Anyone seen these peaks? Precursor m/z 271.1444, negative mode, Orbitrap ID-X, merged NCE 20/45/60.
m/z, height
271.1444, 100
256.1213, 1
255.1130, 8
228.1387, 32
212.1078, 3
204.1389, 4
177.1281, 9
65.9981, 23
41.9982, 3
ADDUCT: [M-H]-
NEUTRAL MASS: 272.1525
PRECURSOR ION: C16H19N2O2-
FRAGMENTS: 255.1130 C15H15N2O2-; 228.1387 C15H18NO-; 204.1389 C13H18NO-; 177.1281 C12H17O-; 65.9981 C3NO-
NEUTRAL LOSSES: CHNO (isocyanic acid) to 228.1387
DIAGNOSTIC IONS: 41.9982 = cyanate
FORMULA: C16H20N2O2
RDBE: 8
CLASS: Phenylpropanoids and polyketides > Cinnamic acids and derivatives > Hydroxycinnamic acids and derivatives
GROUPS: amide, phenol, nitrile, benzene ring
SMILES: CC(C)c1cc(C=C(C#N)C(N)=O)cc(C(C)C)c1O
